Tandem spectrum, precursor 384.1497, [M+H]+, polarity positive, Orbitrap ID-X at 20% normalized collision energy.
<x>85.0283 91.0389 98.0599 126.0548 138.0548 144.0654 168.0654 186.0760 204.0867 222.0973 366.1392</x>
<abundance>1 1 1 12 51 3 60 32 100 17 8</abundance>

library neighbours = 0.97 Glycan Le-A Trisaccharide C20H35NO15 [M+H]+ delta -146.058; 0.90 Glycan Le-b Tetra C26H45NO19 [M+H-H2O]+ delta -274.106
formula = C14H25NO11
precursor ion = C14H26NO11+
fragments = 204.0867 C8H14NO5+, 168.0654 C8H10NO3+, 138.0548 C7H8NO2+
neutral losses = C6H12O6 (a hexose) to 204.0867
class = Organooxygen compounds
smiles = CC(=O)NC1C(O)OC(CO)C(OC2OC(CO)C(O)C(O)C2O)C1O
name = N-acetyllactosamine
